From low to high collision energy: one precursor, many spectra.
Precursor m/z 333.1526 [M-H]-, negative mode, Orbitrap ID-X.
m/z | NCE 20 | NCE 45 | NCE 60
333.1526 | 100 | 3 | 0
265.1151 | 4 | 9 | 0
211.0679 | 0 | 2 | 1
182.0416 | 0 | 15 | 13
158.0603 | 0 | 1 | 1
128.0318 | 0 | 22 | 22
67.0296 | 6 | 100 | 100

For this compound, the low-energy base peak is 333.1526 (C17H19F2N4O-) and the high-energy base peak is 67.0296 (C3H3N2-).
{"fragments": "128.0318 C6H4F2N-, 67.0296 C3H3N2-", "formula": "C17H20F2N4O", "smiles": "CC(C(=O)Nc1ccc(F)c(F)c1)N1CCCC(n2cccn2)C1"}
